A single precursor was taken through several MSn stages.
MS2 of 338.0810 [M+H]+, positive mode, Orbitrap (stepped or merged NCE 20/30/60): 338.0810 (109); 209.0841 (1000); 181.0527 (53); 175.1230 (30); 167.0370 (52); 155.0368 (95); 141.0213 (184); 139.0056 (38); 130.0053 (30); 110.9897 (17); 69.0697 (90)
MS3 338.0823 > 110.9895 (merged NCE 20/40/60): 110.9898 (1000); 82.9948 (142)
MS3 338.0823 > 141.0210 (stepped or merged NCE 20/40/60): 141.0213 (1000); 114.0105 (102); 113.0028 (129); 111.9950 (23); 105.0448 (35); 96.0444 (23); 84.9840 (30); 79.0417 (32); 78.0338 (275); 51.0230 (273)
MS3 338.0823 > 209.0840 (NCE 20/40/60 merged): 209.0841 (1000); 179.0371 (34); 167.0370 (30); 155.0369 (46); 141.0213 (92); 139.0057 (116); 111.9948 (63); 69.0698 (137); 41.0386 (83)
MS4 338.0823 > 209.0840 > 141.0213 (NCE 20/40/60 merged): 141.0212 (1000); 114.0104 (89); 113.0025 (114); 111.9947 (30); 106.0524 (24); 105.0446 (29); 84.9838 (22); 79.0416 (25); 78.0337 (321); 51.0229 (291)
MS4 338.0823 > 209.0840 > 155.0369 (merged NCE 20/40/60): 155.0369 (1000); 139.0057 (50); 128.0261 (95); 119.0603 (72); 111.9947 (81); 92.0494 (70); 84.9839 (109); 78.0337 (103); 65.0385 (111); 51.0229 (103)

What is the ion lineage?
C16H18Cl2N3O+ -(C10H12ClNO)-> C6H6ClN2+
C16H18Cl2N3O+ -(C5H4ClNO)-> C11H14ClN2+ -(C5H8)-> C6H6ClN2+
C16H18Cl2N3O+ -(C5H4ClNO)-> C11H14ClN2+ -(C4H6)-> C7H8ClN2+
Formula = C16H17Cl2N3O
Smiles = n1ccc(N2CCC(COc3ccncc3Cl)CC2)c(Cl)c1
